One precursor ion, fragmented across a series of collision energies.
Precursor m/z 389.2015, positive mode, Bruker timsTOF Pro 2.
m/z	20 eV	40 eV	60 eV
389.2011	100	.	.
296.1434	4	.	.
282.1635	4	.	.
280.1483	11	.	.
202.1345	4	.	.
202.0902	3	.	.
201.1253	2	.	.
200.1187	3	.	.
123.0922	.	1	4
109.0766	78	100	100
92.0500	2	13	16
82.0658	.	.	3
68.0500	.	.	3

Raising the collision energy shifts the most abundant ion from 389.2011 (C20H29N4O2S+) to 109.0766 (C6H9N2+).
adduct	[M+H]+
fragments	280.1483 C14H22N3OS+; 109.0766 C6H9N2+; 92.0500 C6H6N+
formula	C20H28N4O2S
smiles	Cc1c(CN2CCOC3(CCS(=O)(=Nc4ccccc4)CC3)C2)cnn1C
